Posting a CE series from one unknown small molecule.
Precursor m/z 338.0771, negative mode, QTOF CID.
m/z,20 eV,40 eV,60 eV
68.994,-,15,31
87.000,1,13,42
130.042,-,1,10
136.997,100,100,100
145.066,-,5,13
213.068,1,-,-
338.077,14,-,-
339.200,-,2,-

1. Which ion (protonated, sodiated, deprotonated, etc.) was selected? [M-H]-
2. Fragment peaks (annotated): 145.066 C10H9O-; 136.997 C3F3N2O-; 130.042 C4H5FN3O-; 68.994 CF3-
3. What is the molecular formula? C15H12F3N3O3
4. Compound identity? 5-ethyl-N-{[5-(trifluoromethyl)-1,2,4-oxadiazol-3-yl]methyl}-1-benzofuran-3-carboxamide
5. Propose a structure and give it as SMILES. C(F)(F)(F)c1nc(CNC(=O)c2coc3ccc(CC)cc23)no1
